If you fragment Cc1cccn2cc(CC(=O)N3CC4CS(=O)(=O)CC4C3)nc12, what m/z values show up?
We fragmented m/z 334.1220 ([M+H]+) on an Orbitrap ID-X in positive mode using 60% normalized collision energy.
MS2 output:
dominant: m/z 145.0758 [C9H9N2+]
intermediate: m/z 119.0601 [C7H7N2+]	173.0711 [C10H9N2O+]
minor: m/z 162.0583 [C6H12NO2S+]
